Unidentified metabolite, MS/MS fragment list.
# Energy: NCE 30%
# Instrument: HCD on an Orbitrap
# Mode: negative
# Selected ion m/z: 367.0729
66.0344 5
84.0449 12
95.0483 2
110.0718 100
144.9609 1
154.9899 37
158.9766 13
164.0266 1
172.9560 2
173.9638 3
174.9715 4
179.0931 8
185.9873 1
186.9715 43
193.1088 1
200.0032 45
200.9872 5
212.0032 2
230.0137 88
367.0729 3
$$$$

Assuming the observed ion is [M-H]-, M is 367.0729 + 1.0073 = 368.0802 Da.
80 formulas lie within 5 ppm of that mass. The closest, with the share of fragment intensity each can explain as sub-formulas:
C15H18ClN4O3P -0.9 ppm, 100%
C16H18Cl2N4O2 -1.4 ppm, 100%
C8H17F4N6O2PS -1.5 ppm, 100%
C10H15F2N6O5P -2.1 ppm, 100%
C11H15ClF2N6O4 -2.6 ppm, 100%
Tied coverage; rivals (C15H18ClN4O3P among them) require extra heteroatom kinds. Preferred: C16H18Cl2N4O2, -1.4 ppm, RDBE 9.
Fragments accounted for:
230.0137 C10H10Cl2NO-, loss of C6H7N3O
200.9872 C9H7Cl2O-, loss of C7H10N4O
200.0032 C9H8Cl2N-, loss of C7H9N3O2
186.9715 C8H5Cl2O-, loss of C8H12N4O
179.0931 C8H11N4O-, loss of C8H6Cl2O
158.9766 C7H5Cl2-, loss of C9H12N4O2
110.0718 C5H8N3-, loss of C11H9Cl2NO2
84.0449 C4H6NO-, loss of C12H11Cl2N3O
66.0344 C4H4N-, loss of C12H13Cl2N3O2
For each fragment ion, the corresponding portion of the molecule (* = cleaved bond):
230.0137 *N1CCOC(c2ccc(Cl)c(Cl)c2)C1
158.9766 *C(*)c1ccc(Cl)c(Cl)c1
110.0718 *Nc1cc(C)nn1C
84.0449 *C1CN(*)CCO1
The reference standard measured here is 2-(3,4-dichlorophenyl)-N-(1,3-dimethyl-1H-pyrazol-5-yl)morpholine-4-carboxamide, C16H18Cl2N4O2, Cc1cc(NC(=O)N2CCOC(c3ccc(Cl)c(Cl)c3)C2)n(C)n1.
The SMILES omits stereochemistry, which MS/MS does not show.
